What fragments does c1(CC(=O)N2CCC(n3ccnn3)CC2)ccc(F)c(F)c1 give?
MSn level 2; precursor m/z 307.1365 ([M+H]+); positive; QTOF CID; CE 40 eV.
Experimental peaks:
82.065 3
84.081 84
127.036 100
168.062 3
184.057 2
238.105 14
Collision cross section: 167.1
